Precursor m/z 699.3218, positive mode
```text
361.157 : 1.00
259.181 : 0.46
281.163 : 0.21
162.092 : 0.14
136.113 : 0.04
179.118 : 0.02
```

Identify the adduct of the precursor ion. [2M+Na]+. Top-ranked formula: C17H26N2O3S. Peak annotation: 281.163 C16H22N2NaO+; 162.092 C10H12NO+; 136.113 C9H14N+. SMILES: C1CCCC(S(C)(=O)=O)C1NC(=O)c1cc(C)n(C2CC2)c1C. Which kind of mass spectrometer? Bruker timsTOF Pro 2. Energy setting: 60 eV. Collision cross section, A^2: 264.2.
